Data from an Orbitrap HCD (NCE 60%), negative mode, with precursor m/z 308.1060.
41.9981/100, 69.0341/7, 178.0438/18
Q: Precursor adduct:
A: [M-H]-
Q: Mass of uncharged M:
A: 309.1132
Q: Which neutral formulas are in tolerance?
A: C16H20ClNO3 (+0.3 ppm), C15H20NO4P (+0.9 ppm), C9H20ClN7OS (-1.9 ppm), C11H20ClF4NO2 (+4.6 ppm), C14H19N3O3S (-4.6 ppm); 20 CHNOPSFCl formulas within 5 ppm
Q: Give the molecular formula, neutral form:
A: C16H20ClNO3
Q: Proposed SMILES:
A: O=C(NCC1(O)CCOCC1)C1(c2ccc(Cl)cc2)CC1
